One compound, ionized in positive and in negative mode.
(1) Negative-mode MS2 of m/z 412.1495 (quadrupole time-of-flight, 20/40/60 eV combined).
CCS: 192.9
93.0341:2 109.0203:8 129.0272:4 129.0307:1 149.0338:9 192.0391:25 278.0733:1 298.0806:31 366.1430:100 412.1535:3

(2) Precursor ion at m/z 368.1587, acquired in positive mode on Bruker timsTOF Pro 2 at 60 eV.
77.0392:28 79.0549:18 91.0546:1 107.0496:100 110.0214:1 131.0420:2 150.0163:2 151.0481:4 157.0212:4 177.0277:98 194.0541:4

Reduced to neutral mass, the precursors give 367.1513 from 412.1495 as [M+HCOO]-, 367.1514 from 368.1587 as [M+H]+.
Q: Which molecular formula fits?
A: C18H20F3N3O2
Q: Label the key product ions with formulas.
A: from the [M+HCOO]- precursor, 366.1430 C18H19F3N3O2-; 298.0806 C13H11F3N3O2-; 192.0391 C6H5F3N3O-; 149.0338 C5H4F3N2-; 109.0203 C5H2FN2-
Q: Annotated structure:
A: O=C(NCc1ccccc1OC1CCCC1)c1cnn(CC(F)(F)F)c1
